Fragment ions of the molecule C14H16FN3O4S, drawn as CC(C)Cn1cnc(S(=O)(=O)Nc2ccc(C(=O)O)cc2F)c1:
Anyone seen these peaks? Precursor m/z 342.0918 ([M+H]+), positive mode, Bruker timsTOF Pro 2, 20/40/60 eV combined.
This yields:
[84.0815, 22]
[90.0346, 44]
[110.0406, 122] (C6H5FN+)
[130.9915, 40] (C3H3N2O2S+)
[138.0355, 1000] (C7H5FNO+)
[155.0381, 69]
[187.0541, 468] (C7H11N2O2S+)
[205.0648, 56]
[342.0926, 186] (C14H17FN3O4S+)
CCS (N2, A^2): 178.6
